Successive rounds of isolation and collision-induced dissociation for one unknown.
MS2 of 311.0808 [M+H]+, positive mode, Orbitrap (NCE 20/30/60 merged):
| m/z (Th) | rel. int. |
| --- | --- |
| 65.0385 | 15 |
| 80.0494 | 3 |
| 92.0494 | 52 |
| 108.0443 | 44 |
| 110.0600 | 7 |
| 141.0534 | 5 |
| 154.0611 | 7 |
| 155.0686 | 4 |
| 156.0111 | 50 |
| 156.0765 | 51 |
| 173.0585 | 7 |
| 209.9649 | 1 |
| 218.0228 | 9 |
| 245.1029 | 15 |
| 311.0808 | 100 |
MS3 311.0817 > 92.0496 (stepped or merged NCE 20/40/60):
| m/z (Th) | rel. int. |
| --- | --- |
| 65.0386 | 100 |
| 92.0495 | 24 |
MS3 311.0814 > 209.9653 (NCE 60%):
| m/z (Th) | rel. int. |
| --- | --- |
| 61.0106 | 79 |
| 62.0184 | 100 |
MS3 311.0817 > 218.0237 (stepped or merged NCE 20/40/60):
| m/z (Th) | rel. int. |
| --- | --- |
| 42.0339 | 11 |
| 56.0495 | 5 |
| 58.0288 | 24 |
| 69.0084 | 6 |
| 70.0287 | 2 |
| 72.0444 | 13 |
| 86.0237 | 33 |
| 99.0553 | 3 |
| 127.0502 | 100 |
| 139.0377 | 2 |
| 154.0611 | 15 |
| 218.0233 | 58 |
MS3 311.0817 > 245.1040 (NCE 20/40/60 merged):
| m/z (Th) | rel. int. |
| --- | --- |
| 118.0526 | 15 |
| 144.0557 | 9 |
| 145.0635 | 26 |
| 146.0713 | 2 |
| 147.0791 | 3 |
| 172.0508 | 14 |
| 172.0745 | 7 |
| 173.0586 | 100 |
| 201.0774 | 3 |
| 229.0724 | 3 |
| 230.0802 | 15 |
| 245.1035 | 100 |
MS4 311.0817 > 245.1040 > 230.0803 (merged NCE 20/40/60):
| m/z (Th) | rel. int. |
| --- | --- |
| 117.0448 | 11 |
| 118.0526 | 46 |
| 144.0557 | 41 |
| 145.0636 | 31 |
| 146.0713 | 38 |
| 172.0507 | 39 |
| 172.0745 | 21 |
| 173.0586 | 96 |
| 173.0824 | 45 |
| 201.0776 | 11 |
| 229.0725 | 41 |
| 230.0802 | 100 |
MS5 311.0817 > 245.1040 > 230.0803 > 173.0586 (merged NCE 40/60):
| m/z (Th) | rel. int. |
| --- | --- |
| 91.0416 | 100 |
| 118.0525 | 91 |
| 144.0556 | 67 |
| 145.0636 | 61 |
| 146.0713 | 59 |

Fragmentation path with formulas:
C12H15N4O4S+ -(C6H9N3O4S)-> C6H6N+
C12H15N4O4S+ -(C6H7N)-> C6H8N3O4S+
Provide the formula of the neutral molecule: C12H14N4O4S. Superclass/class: Benzenoids > Benzene and substituted derivatives > Benzenesulfonamides. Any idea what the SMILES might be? COc1cc(NS(=O)(=O)c2ccc(N)cc2)nc(OC)n1. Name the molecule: sulfadimethoxine.
